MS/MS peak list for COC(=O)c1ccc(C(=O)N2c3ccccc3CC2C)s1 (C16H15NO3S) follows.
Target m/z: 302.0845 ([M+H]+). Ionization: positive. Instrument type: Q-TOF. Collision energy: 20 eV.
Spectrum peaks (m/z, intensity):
s [above 30% of base peak]: m/z 168.996 / 302.085
m [5-30%]: m/z 160.077 / 170.993
w [below 5%]: m/z 132.081
